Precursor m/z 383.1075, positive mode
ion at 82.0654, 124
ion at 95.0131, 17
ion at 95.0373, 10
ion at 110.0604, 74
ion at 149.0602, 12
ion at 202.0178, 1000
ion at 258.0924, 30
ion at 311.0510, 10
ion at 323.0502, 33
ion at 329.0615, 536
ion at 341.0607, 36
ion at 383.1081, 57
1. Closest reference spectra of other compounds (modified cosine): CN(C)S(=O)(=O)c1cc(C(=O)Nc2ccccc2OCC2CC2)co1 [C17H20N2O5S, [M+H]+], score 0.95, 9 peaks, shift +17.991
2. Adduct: [M+H]+
3. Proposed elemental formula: C17H19FN2O5S
4. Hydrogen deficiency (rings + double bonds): 9
5. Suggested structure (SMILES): CN(C)S(=O)(=O)c1cc(C(=O)Nc2ccc(F)cc2OCC2CC2)co1
6. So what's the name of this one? N-[2-(cyclopropylmethoxy)-4-fluorophenyl]-5-(dimethylsulfamoyl)furan-3-carboxamide
7. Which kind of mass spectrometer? Bruker timsTOF Pro 2
8. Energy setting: stepped 20/40/60 eV
9. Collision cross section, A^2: 192.9
